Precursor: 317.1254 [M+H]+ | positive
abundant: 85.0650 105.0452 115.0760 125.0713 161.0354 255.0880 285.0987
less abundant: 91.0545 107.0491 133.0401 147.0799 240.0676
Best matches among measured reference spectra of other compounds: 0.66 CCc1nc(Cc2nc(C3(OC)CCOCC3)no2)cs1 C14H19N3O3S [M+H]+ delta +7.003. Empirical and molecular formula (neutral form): C15H16N4O4. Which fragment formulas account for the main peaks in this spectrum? 285.0987 C14H13N4O3+, 255.0880 C13H11N4O2+, 115.0760 C6H11O2+, 105.0452 C6H5N2+, 85.0650 C5H9O+. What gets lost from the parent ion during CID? CH4O (methanol) to 285.0987. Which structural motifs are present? methoxy; benzene ring; imidazole. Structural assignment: COC1(c2noc(-c3cccc4[nH]c(=O)[nH]c34)n2)CCOCC1. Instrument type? Bruker timsTOF Pro 2. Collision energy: stepped 20/40/60 eV. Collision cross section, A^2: 171.6.
